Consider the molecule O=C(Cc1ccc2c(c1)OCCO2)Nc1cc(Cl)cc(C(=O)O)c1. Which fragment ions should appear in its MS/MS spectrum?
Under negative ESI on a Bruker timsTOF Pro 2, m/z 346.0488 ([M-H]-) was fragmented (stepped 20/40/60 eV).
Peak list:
| m/z | height |
| ----- | ----- |
| 121.029 | 3 |
| 123.045 | 10 |
| 149.061 | 52 |
| 266.083 | 9 |
| 276.045 | 4 |
| 302.059 | 100 |
| 346.049 | 63 |
Collision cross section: 171.8
